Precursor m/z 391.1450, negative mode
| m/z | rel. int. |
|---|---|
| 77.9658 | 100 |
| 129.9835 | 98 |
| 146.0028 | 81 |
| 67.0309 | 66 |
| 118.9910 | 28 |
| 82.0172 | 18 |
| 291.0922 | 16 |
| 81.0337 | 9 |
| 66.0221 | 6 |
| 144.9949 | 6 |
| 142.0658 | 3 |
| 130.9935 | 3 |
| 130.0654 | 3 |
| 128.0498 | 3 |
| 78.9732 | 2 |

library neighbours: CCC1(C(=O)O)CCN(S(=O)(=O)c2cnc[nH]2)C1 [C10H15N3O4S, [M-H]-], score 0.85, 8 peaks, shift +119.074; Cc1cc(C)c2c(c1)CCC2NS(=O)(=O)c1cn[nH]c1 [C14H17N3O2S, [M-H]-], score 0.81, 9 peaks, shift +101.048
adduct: [M-H]-
candidate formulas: C19H30Cl2O4 (+0.4 ppm), C18H24N4O4S (+1.1 ppm), C12H27Cl2FN6O3 (+4.3 ppm); 128 CHNOPSFCl formulas within 10 ppm
formula: C18H24N4O4S
fragments: 291.0922 C13H15N4O2S-, 146.0028 C3H4N3O2S-, 129.9835 C3H2N2O2S-, 81.0337 C5H5O-, 77.9658 NO2S-, 67.0309 C3H3N2-, 66.0221 C3H2N2-
smiles: CC(C)(C)OC(=O)NCc1ccc2c(c1)CCC2NS(=O)(=O)c1cn[nH]c1
instrument: Bruker timsTOF Pro 2
collision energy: 60 eV
ccs: 192.2
